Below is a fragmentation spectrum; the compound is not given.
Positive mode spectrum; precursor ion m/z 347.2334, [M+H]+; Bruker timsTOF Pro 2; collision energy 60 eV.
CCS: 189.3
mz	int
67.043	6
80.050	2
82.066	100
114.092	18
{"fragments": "114.092 C6H12NO+; 82.066 C5H8N+; 67.043 C4H5N+", "formula": "C20H30N2O3", "rdbe": "7", "smiles": "C(c1cccc(C)c1)C1(O)CCN(C(=O)C2CC(OC)CN2C)CC1"}
